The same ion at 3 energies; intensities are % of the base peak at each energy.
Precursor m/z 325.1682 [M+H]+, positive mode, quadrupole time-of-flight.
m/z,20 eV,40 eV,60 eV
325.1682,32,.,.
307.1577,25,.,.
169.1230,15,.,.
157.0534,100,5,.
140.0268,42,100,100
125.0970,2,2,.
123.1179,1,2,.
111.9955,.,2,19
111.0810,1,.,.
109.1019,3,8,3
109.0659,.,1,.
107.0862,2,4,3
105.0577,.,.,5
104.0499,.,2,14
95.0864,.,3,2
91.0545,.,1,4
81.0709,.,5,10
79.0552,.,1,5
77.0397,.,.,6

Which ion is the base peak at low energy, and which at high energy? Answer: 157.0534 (C7H10ClN2+) and 140.0268 (C7H7ClN+), respectively.
Give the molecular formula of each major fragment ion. 307.1577 C17H24ClN2O+; 169.1230 C10H17O2+; 157.0534 C7H10ClN2+; 140.0268 C7H7ClN+; 111.9955 C5H3ClN+; 104.0499 C7H6N+. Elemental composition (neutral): C17H25ClN2O2. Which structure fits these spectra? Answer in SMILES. CC(NC(=O)CC1CCOC(C(C)C)C1)c1ccc(Cl)cn1.
